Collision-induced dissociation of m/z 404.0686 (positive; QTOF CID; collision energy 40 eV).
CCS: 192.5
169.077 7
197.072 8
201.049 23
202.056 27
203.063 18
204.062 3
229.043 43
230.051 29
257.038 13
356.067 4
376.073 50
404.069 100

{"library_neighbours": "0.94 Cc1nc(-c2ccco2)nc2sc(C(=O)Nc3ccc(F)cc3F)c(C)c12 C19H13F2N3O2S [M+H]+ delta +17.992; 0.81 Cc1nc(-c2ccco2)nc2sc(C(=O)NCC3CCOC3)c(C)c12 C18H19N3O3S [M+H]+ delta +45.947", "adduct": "[M+H]+", "neutral_mass": "403.0602", "formula": "C19H12F3N3O2S", "neutral_losses": "CO (carbon monoxide) to 376.073", "rdbe": "14", "smiles": "Fc1c(NC(=O)c2sc3nc(-c4ccco4)nc(C)c3c2C)ccc(F)c1F"}
